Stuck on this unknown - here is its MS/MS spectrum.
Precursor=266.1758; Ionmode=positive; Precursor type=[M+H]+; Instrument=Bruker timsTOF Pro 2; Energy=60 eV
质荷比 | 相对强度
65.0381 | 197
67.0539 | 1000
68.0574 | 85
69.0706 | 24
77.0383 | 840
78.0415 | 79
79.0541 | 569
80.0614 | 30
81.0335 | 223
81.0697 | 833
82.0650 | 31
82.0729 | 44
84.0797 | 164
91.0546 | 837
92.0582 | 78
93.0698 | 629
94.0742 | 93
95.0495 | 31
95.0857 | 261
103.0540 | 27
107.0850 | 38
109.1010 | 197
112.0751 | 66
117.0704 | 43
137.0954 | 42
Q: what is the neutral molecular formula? C15H23NO3. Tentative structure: CC1CCC(=CC(=O)N2CCC(C)(C(=O)O)C2)CC1.
